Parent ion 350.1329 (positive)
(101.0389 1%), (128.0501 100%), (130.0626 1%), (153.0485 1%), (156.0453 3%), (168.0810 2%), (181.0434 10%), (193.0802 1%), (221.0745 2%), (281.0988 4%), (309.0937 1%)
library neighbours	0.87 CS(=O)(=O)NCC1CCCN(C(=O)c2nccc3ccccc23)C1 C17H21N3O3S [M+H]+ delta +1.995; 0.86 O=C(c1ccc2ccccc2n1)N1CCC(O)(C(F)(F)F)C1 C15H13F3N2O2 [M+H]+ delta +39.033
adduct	[M+H]+
formula	C20H19N3OS
precursor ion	C20H20N3OS+
smiles	C=CCN(C(=O)c1ccc2ccccc2n1)c1nc2c(s1)CCCC2
instrument	Bruker timsTOF Pro 2
collision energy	40 eV
ccs	183.2
